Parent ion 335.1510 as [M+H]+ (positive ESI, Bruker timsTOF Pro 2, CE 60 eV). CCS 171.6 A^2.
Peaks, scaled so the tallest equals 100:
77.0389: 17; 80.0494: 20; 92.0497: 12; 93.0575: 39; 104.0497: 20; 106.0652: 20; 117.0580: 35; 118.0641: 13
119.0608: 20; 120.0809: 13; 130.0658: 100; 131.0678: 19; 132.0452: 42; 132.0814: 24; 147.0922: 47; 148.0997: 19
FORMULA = C19H18N4O2
GROUPS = amide, benzene ring, pyridine, pyrrolidine
NAME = 1-{2-oxo-2-[2-(pyridin-4-yl)pyrrolidin-1-yl]ethyl}-1,4-dihydrocinnolin-4-one
SMILES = O=C(Cn1ncc(=O)c2ccccc21)N1CCCC1c1ccncc1
